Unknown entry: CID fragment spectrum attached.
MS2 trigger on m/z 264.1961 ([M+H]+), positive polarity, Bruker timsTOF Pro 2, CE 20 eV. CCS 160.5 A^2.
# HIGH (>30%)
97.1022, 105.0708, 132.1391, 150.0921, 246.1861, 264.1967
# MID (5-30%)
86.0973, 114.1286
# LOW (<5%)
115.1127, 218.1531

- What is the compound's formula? C16H25NO2
- Identify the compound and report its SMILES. Cc1ccccc1CC(=O)NC(CCO)C(C)(C)C
